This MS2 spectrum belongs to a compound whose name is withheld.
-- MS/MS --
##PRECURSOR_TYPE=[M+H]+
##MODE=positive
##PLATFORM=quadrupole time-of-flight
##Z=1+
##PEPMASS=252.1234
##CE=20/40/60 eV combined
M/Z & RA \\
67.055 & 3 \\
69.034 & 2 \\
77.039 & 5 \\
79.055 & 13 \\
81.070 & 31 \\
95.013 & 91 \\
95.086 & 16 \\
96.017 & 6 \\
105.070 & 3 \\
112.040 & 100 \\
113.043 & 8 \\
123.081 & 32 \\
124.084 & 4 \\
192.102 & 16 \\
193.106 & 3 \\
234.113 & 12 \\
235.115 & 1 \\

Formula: C13H17NO4
Smiles: c1ccoc1C(=O)NC1(CC(=O)O)CCCCC1
